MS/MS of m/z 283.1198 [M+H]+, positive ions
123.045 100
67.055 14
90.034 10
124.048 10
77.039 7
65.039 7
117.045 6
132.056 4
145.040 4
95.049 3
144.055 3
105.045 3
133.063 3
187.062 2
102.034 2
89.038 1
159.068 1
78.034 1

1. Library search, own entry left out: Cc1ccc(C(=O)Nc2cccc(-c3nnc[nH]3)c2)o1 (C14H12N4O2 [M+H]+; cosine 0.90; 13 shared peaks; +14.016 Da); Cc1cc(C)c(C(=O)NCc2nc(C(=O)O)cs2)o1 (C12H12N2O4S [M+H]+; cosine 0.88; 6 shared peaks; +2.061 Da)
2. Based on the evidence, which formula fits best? C15H14N4O2
3. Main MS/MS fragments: 144.055 C8H6N3+, 123.045 C7H7O2+, 95.049 C6H7O+, 90.034 C6H4N+, 77.039 C6H5+, 67.055 C5H7+, 65.039 C5H5+
4. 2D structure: Cc1cc(C)oc1C(=O)Nc1cccc(-c2nnc[nH]2)c1
5. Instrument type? Bruker timsTOF Pro 2
6. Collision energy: 60 eV
7. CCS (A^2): 174.8
